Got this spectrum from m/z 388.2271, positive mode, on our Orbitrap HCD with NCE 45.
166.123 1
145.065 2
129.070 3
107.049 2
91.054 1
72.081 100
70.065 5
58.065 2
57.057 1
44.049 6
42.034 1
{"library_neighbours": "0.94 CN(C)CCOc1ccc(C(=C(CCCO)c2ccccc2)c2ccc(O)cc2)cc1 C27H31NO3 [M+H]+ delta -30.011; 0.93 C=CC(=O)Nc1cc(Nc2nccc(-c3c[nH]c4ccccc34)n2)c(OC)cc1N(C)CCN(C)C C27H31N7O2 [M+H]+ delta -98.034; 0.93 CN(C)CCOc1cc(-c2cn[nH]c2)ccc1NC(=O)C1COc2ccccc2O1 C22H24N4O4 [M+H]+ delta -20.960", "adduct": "[M+H]+", "formula": "C26H29NO2", "fragments": "72.081 C4H10N+, 70.065 C4H8N+, 44.049 C2H6N+", "np_class": "Shikimates and Phenylpropanoids > Flavonoids > Chalcones", "smiles": "CCC(=C(c1ccc(O)cc1)c1ccc(OCCN(C)C)cc1)c1ccccc1", "name": "4-Hydroxytamoxifen", "reported_from": "Penicillium aurantiacobrunneum"}
